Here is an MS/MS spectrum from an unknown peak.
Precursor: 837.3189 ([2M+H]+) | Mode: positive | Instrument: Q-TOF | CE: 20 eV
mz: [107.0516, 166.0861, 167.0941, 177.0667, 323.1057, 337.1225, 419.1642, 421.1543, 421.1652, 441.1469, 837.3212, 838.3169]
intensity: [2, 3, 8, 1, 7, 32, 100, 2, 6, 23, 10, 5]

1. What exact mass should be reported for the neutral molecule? 418.1562
2. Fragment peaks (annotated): 323.1057 C15H19N2O4S+
3. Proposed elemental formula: C21H26N2O5S
4. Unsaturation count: 10
5. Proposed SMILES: CC(=O)N1CCc2ccc(S(=O)(=O)N3CCOCC3c3ccc(C)o3)cc2CC1
